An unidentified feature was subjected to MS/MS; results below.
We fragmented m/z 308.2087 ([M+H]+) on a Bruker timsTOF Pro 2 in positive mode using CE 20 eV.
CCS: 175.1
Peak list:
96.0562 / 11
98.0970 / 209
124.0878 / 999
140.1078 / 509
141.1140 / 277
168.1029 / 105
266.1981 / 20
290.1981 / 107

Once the [M+H]+ adduct is accounted for, M = 308.2087 - 1.0073 = 307.2014 Da.
10 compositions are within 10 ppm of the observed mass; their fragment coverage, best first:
C12H26FN5O3 -1.8 ppm, 100%
C15H25N5O2 +1.9 ppm, 100%
C13H30N3O3P -3.4 ppm, 95%
C13H24F3N5 +9.9 ppm, 68%
C10H23F2N9 -9.8 ppm, 67%
Tied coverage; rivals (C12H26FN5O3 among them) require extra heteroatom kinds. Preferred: C15H25N5O2, +1.9 ppm, RDBE 6.
Proposed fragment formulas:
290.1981 C15H24N5O+, loss of water (H2O)
168.1029 C9H14NO2+, loss of C6H12N4
141.1140 C6H13N4+, loss of C9H13NO2
140.1078 C8H14NO+, loss of C7H12N4O
124.0878 C6H10N3+, loss of C9H16N2O2
98.0970 C6H12N+, loss of C9H14N4O2
Candidate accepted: CCn1nc(C)c(CNC(=O)C(CC2CCC2)NC(C)=O)n1, C15H25N5O2.
